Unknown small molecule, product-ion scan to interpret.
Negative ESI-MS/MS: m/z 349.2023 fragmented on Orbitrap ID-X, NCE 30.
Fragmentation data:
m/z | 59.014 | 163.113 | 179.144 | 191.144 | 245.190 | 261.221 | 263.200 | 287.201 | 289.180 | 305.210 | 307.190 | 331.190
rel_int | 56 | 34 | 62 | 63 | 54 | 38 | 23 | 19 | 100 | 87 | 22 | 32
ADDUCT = [M-H]-
NEUTRAL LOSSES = CO2 (carbon dioxide) to 305.210; C2H4O2 (acetic acid) to 289.180
FORMULA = C20H30O5
SMILES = CCC=CCC1C(=O)C=CC1(CCCCCCCC(=O)O)OC(C)=O
